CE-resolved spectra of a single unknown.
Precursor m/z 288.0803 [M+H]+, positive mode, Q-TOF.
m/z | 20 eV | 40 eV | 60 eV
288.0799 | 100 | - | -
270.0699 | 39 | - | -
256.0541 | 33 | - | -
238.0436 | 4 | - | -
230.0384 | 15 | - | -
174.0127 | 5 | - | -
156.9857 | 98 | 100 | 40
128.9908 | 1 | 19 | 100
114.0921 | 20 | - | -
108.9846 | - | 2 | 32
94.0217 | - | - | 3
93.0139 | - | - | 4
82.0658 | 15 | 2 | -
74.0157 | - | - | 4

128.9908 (C6H3ClF+) becomes the base peak at high energy, while 288.0799 (C13H16ClFNO3+) holds that role at low energy.
- Deduce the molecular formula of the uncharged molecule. C13H15ClFNO3
- Suggested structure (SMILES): COC1CC(CO)N(C(=O)c2cc(Cl)ccc2F)C1
- Compound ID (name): [(2S,4R)-1-(5-chloro-2-fluorobenzoyl)-4-methoxypyrrolidin-2-yl]methanol
